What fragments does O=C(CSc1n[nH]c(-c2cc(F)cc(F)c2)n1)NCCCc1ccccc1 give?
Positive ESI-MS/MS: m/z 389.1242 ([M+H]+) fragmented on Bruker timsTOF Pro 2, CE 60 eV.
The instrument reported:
87.001|72
91.054|1000 C7H7+
105.070|56 C8H9+
113.020|76 C6H3F2+
117.070|26 C9H9+
139.023|401
140.031|875
141.014|23
155.043|50
167.042|92
182.053|238 C8H6F2N3+
196.999|342 C8H3F2N2S+
198.995|21
226.025|252 C9H6F2N3S+
